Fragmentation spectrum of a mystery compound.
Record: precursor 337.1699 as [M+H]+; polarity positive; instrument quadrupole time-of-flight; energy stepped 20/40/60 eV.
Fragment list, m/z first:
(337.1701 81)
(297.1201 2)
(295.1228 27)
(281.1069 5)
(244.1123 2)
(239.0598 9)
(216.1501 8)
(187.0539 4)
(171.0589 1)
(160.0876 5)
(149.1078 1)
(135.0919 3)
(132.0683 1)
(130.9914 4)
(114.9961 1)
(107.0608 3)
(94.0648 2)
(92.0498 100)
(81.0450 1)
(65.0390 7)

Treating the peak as [M+H]+ leaves a neutral of 337.1699 - 1.0073 = 336.1626 Da.
Mass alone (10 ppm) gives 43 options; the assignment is C16H24N4O2S, error +1.9 ppm, RDBE 7.
Assign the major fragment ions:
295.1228 C13H19N4O2S+, loss of propene (C3H6)
281.1069 C12H17N4O2S+, loss of C4H8
239.0598 C9H11N4O2S+, loss of C7H14
130.9914 C3H3N2O2S+, loss of C13H22N2
92.0498 C6H6N+, loss of C10H19N3O2S
Each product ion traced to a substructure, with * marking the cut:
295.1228 *N(Cc1cccnc1)S(=O)(=O)c1cn(C(C)CC)cn1
281.1069 *n1cnc(S(=O)(=O)N(Cc2cccnc2)C(C)C)c1
239.0598 *N(Cc1cccnc1)S(=O)(=O)c1cn(*)cn1
130.9914 *n1cnc(S(*)(=O)=O)c1
Hence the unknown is CCC(C)n1cnc(S(=O)(=O)N(Cc2cccnc2)C(C)C)c1, corresponding to C16H24N4O2S.
